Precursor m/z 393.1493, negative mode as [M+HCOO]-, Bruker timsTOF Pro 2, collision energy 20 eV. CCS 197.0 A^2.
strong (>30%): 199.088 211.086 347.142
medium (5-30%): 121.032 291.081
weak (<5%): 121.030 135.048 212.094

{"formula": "C18H24N2O3S", "fragments": "347.142 C18H23N2O3S-, 211.086 C13H11N2O-, 199.088 C12H11N2O-", "rdbe": "8", "groups": "sulfone, urea, benzene ring", "smiles": "CC(C)(C)S(=O)(=O)CCNC(=O)NCc1ccc2ccccc2c1"}
